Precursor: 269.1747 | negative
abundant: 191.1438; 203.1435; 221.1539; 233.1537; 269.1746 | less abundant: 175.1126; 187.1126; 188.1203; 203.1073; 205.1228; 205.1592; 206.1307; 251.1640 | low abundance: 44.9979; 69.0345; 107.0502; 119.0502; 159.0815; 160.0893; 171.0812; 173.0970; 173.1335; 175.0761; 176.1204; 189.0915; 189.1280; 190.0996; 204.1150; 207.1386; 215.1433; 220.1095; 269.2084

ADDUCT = [M-H]-
NEUTRAL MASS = 270.1831
FORMULA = C15H26O4
NEUTRAL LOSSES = H4O2 (two waters) to 233.1537
RDBE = 3
NP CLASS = Terpenoids > Sesquiterpenoids
NAME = 12-Hydroxy-6-epi-albrassitriol
SMILES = CC1(C)CCCC2(C)C1C(O)C=C(CO)C2(O)CO
MAIN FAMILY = Trichocomaceae
INSTRUMENT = Orbitrap ID-X, MSn scans merged into one pseudo-MS2
COLLISION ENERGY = merged NCE 20/30/40/60
